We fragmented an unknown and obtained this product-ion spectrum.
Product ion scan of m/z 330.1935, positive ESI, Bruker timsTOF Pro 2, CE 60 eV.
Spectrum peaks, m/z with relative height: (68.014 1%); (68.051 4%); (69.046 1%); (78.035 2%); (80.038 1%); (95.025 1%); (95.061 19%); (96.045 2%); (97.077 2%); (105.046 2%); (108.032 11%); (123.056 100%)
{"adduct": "[M+H]+", "formula": "C17H23N5O2", "rdbe": "9", "smiles": "CCc1c(C(=O)NCc2noc(C3CC3)n2)cnn1C1CCCC1", "name": "1-cyclopentyl-N-[(5-cyclopropyl-1,2,4-oxadiazol-3-yl)methyl]-5-ethyl-1H-pyrazole-4-carboxamide"}
